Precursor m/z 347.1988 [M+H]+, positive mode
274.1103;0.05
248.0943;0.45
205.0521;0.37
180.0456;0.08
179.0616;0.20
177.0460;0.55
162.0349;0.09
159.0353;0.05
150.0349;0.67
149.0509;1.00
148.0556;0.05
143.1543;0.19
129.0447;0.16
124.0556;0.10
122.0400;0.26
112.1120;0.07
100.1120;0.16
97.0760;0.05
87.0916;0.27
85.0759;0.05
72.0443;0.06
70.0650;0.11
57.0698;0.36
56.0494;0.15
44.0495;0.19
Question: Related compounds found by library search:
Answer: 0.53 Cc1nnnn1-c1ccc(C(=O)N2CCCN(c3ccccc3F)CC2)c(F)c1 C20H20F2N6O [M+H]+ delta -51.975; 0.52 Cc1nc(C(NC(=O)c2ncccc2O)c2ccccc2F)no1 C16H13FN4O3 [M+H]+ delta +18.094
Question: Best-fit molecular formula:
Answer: C17H23FN6O
Question: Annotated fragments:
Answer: 248.0943 C11H11FN5O+, 205.0521 C9H6FN4O+, 57.0698 C4H9+
Question: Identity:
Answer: {5-[(2-fluorophenyl)amino]-1H-1,2,3-triazol-4-yl}[4-(2-methylpropyl)piperazin-1-yl]methanone
Question: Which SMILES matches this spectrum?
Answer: CC(C)CN1CCN(C(=O)c2n[nH]nc2Nc2ccccc2F)CC1
Question: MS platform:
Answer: Orbitrap ID-X
Question: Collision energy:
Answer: NCE 60
